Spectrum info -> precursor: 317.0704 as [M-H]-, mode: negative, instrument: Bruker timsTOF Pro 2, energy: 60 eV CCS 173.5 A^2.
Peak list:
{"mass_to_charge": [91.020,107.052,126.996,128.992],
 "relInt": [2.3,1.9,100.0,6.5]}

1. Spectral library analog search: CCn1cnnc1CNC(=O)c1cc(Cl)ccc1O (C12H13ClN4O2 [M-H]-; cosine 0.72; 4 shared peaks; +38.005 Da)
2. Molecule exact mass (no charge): 318.0771
3. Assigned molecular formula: C16H15ClN2O3
4. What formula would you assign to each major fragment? 126.996 C6H4ClO-
5. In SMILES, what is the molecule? O=C(COc1ccc(Cl)cc1)Nc1ccccc1CC(N)=O
